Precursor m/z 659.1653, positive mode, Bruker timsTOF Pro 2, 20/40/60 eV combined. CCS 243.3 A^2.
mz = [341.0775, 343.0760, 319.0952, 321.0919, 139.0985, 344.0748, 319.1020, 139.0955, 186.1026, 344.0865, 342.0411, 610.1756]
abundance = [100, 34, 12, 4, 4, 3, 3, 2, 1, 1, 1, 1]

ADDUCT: [2M+Na]+
NEUTRAL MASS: 318.0884
FORMULA: C15H15ClN4O2
FRAGMENTS: 341.0775 C15H15ClN4NaO2+; 139.0985 C6H11N4+
SMILES: c1(Cl)ccc2c(c1)CC(C(=O)NCc1nnc3n1CCC3)O2
